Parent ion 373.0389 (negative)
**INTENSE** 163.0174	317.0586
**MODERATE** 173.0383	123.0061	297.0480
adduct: [M+Cl]-
candidate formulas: C8H17F3N4O3S2 (+0.2 ppm), C16H10F4N2O2 (+4.9 ppm), C10H10N8O6 (-8.4 ppm); 110 CHNOPSFCl formulas within 10 ppm
formula: C16H10F4N2O2
fragments: 297.0480 C16H7F2N2O2-, 163.0174 C7H3F4-
smiles: Cc1nc2ccc(NC(=O)c3ccc(F)cc3C(F)(F)F)cc2o1
instrument: Bruker timsTOF Pro 2
collision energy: 40 eV
ccs: 250.8
